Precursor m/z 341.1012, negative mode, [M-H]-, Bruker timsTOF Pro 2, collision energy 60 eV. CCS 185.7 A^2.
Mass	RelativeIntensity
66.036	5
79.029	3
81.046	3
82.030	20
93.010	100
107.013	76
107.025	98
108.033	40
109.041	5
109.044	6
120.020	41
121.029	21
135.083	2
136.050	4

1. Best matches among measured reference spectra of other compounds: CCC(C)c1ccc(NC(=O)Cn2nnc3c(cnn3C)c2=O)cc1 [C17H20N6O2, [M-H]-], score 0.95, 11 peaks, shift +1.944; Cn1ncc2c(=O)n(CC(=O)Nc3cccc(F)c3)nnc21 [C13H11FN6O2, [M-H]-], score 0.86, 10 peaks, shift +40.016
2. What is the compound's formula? C15H14N6O4
3. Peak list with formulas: 121.029 C7H5O2-, 108.033 C3H2N5-
4. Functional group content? ester; amide; methoxy; benzene ring; pyrazole
5. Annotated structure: COC(=O)c1ccc(NC(=O)Cn2nnc3c(cnn3C)c2=O)cc1
6. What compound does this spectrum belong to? methyl 4-(2-{7-methyl-4-oxo-3H,4H,7H-pyrazolo[3,4-d][1,2,3]triazin-3-yl}acetamido)benzoate
